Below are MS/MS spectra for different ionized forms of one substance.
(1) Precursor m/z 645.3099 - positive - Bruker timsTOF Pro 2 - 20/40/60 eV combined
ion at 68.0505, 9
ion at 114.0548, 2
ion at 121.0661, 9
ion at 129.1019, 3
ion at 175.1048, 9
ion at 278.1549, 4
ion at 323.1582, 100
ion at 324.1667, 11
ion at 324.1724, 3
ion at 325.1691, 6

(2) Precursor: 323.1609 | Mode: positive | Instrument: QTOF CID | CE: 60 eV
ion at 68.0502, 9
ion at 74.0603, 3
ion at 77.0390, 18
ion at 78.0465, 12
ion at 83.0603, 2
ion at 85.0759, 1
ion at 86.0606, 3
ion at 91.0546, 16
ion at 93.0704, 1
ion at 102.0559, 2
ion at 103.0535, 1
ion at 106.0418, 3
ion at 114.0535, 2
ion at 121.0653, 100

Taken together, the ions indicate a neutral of 322.1513 from 645.3099 as [2M+H]+, 322.1536 from 323.1609 as [M+H]+.
Q: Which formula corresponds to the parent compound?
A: C16H22N2O5
Q: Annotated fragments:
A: from the [M+H]+ precursor, 121.0653 C8H9O+, 91.0546 C7H7+, 78.0465 C6H6+, 77.0390 C6H5+, 68.0502 C4H6N+
Q: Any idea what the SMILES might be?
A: COc1ccc(CC(=O)N2CC(O)C(N(C)CC(=O)O)C2)cc1
